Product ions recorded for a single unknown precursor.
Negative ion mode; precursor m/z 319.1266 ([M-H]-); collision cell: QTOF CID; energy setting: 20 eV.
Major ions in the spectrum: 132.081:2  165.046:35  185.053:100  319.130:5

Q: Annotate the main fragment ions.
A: 185.053 C8H7F2N2O-
Q: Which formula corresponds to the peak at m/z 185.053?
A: C8H7F2N2O-
Q: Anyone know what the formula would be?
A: C17H18F2N2O2
Q: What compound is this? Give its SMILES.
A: C(=O)(NCc1cc(F)ccc1F)NC(CO)Cc1ccccc1
